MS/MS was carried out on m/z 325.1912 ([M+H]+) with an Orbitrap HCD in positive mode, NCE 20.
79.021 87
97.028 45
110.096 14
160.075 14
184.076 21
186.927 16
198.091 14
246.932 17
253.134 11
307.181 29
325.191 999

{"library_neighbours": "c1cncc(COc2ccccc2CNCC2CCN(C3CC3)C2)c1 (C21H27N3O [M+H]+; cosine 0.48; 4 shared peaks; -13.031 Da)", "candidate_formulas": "C20H24N2O2 (+0.4 ppm), C10H22F2N8O2 (+1.7 ppm), C17H28ClF3 (+2.3 ppm), C12H28N4O4S (+2.5 ppm); 13 CHNOPSFCl formulas within 5 ppm", "formula": "C20H24N2O2", "np_class": "Alkaloids; Tryptophan alkaloids", "smiles": "C=CC1CN2CCC1CC2C(O)c1ccnc2ccc(OC)cc12", "main_family": "Rubiaceae"}
